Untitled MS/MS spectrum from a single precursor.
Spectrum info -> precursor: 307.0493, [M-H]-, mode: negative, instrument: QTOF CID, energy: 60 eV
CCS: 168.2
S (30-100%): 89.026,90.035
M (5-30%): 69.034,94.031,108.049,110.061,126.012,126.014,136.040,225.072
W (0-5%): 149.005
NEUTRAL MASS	308.0564
PRECURSOR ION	C14H12ClN2O4-
FRAGMENTS	126.014 C6H5ClN-, 94.031 C5H4NO-, 90.035 C6H4N-
FORMULA	C14H13ClN2O4
GROUPS	carboxylic acid, amide, benzene ring, aryl chloride
SMILES	Cc1noc(C)c1CC(=O)Nc1cc(C(=O)O)ccc1Cl
NAME	4-chloro-3-[2-(3,5-dimethyl-1,2-oxazol-4-yl)acetamido]benzoic acid
